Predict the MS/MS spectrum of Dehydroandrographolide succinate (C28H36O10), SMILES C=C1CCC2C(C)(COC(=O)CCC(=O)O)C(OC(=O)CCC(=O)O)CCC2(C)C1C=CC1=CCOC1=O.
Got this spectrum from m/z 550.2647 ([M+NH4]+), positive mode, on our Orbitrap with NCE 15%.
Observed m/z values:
strong (>30%): 297.1849 [C20H25O2+]
medium (5-30%): 227.1064 [C15H15O2+] 415.2118 [C24H31O6+]
weak (<5%): 109.1007 [C8H13+] 133.1007 [C10H13+] 159.1169 [C12H15+] 173.1327 [C13H17+] 177.0906 [C11H13O2+] 189.0910 [C12H13O2+] 203.1061 [C13H15O2+] 213.0908 [C14H13O2+] 241.1223 [C16H17O2+] 255.1376 [C17H19O2+] 269.1534 [C18H21O2+] 315.1950 [C20H27O3+]
